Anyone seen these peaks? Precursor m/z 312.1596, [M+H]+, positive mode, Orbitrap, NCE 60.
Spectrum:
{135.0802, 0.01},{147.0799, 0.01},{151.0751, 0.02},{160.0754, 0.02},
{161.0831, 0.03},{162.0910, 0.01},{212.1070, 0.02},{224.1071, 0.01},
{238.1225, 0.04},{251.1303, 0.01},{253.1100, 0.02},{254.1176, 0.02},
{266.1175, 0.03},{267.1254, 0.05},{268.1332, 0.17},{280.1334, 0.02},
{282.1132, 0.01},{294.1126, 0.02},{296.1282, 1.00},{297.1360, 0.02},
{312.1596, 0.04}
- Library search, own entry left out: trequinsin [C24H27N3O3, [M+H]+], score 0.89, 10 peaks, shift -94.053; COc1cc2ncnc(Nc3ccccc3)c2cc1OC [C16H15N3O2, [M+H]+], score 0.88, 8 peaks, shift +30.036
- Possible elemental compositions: C11H23ClFN5O2 (-0.3 ppm), C19H21NO3 (+0.6 ppm), C14H22ClN5O (+3.3 ppm), C13H22N5O2P (+3.9 ppm); 15 CHNOPSFCl formulas within 5 ppm
- Top-ranked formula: C19H21NO3
- What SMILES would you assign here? COc1ccc2c(c1)CCN=C2Cc1ccc(OC)c(OC)c1
